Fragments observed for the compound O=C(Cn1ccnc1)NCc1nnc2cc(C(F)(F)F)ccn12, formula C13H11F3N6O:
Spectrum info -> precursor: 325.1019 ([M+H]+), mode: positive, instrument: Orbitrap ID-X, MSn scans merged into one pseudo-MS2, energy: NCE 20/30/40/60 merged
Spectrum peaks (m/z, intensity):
S (over 30%): 164.032 188.043 [C7H5F3N3+] 200.043 [C8H5F3N3+] 325.102 [C13H12F3N6O+] | M (5 to 30%): 68.995 [CF3+] 75.004 81.045 [C4H5N2+] 104.013 124.019 126.015 141.026 146.021 152.031 172.037 201.051 217.070 [C8H8F3N4+] 229.070 [C9H8F3N4+] 257.064 [C10H8F3N4O+] | W (up to 5%): 76.018 109.039 [C5H5N2O+]
